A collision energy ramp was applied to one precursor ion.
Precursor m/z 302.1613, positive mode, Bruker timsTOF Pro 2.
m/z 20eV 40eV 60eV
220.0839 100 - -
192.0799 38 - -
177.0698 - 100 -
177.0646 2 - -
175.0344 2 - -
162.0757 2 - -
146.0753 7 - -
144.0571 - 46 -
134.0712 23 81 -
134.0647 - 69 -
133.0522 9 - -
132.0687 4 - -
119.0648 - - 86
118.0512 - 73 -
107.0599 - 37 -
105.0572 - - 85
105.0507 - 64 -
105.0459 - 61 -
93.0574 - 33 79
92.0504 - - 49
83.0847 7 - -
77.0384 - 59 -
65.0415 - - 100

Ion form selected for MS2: [M+H]+. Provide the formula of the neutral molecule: C15H19N5O2. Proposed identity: 2-(cyclohexyloxy)-N-[3-(1H-1,2,3,4-tetrazol-5-yl)phenyl]acetamide. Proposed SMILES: c1(-c2nnn[nH]2)cccc(NC(=O)COC2CCCCC2)c1.
